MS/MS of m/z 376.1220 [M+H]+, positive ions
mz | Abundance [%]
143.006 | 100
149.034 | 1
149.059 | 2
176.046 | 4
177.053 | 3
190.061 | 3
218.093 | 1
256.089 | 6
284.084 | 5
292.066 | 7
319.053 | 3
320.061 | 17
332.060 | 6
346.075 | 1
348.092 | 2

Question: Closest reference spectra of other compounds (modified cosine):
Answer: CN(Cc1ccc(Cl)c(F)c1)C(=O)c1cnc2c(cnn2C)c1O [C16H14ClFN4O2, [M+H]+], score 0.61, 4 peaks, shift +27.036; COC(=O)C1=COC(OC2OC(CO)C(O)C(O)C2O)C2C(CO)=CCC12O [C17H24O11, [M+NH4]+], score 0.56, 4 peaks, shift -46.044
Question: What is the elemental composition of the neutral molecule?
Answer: C19H19ClFN3O2
Question: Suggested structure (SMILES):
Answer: CCOc1cc2ncnc(NCc3c(F)cccc3Cl)c2cc1OCC
Question: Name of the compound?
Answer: N-(2-chloro-6-fluorobenzyl)-6,7-diethoxyquinazolin-4-amine
Question: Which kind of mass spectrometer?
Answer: Orbitrap ID-X
Question: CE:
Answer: 60% (normalized)
